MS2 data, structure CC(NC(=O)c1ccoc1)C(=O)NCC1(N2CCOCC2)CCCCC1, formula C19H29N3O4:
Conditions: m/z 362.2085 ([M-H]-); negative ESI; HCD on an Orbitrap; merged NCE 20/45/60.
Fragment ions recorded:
362.209 | 100; 294.182 | 20; 138.056 | 4; 113.026 | 6; 110.025 | 3; 94.030 | 7; 67.019 | 32; 41.998 | 16
